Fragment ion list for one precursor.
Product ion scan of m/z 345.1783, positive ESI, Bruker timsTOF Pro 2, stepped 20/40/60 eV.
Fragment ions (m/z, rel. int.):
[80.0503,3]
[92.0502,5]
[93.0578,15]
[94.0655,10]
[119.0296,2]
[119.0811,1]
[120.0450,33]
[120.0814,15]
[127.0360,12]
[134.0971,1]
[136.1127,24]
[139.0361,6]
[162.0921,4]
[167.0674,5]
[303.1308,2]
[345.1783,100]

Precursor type [M+H]+; M(neutral) = 345.1783 - 1.0073 = 344.1710 Da.
Formula: C20H22F2N2O, +2.9 ppm, RDBE 10 (one of 47 candidates at 10 ppm).
How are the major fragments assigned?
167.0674 C10H9F2+, loss of C10H14N2O
162.0921 C10H12NO+, loss of C10H11F2N
139.0361 C8H5F2+, loss of C12H18N2O
127.0360 C7H5F2+, loss of C13H18N2O
120.0450 C7H6NO+, loss of C13H17F2N
94.0655 C6H8N+, loss of C14H15F2NO
93.0578 C6H7N+, loss of C14H16F2NO
Result: N-{[1-(2,4-difluorophenyl)cyclopropyl]methyl}-3-methyl-2-(pyridin-4-yl)butanamide | C20H22F2N2O | CC(C)C(C(=O)NCC1(c2ccc(F)cc2F)CC1)c1ccncc1
